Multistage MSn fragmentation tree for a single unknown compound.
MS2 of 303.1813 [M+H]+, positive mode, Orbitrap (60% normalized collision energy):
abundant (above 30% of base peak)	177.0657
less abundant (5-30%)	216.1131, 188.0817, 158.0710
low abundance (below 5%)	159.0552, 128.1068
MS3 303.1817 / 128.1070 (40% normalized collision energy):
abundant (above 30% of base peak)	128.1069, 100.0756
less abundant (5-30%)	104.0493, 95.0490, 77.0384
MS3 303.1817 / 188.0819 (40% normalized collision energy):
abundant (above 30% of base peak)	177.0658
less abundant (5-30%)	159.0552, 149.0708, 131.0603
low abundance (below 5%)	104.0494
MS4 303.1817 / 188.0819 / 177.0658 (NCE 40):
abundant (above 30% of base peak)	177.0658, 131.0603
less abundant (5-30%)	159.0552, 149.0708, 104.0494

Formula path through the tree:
C16H23N4O2+, minus C9H9N3O gives C7H14NO+
C16H23N4O2+, minus C6H13NO gives C10H10N3O+
{"formula": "C16H22N4O2", "smiles": "Cc1ccn2cc(C(=O)NCCCN3CCOCC3)nc2c1"}
